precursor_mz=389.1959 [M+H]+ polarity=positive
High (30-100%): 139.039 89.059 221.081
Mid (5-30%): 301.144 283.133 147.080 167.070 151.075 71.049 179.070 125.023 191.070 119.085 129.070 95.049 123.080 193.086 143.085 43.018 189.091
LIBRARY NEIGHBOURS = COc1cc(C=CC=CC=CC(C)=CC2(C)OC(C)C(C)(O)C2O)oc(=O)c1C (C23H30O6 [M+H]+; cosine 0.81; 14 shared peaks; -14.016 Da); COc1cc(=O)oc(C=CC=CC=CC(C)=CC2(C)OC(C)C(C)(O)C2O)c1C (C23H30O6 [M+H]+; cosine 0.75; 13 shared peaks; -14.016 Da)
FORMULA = C22H28O6
CLASS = Pyrans / Pyranones and derivatives
NP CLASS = Polyketides > Linear polyketides
SMILES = COc1cc(=O)oc(C=CC=CC=CC=CC2(C)OC(C)C(C)(O)C2O)c1C
NAME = 7-desmethylcitreoviridin
INSTRUMENT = Orbitrap ID-X
COLLISION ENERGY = 30% (normalized)
